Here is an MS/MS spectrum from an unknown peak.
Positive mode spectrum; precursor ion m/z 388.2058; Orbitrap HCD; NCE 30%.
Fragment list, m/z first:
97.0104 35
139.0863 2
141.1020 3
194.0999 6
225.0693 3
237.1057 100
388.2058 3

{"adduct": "[M+H]+", "neutral_mass": "387.1980", "precursor_ion": "C21H30N3O2S+", "fragments": "237.1057 C12H17N2OS+, 194.0999 C11H16NS+, 97.0104 C5H5S+", "formula": "C21H29N3O2S", "rdbe": "9", "class": "Anisoles", "groups": "methoxy; tertiary amine; urea; benzene ring; piperidine; thiophene", "smiles": "COc1ccc(CCNC(=O)NCC2CCN(Cc3ccsc3)CC2)cc1"}
